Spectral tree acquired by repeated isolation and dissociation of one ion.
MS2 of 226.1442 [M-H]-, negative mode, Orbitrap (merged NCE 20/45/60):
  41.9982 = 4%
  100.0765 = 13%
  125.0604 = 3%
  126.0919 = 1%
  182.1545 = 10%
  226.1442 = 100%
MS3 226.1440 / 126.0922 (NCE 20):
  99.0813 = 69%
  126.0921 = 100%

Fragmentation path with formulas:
C12H20NO3-, minus C5H8O2 gives C7H12NO-
Molecular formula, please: C12H21NO3. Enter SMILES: CC(C)(C)C(=O)NC1CCC(C(=O)O)CC1.
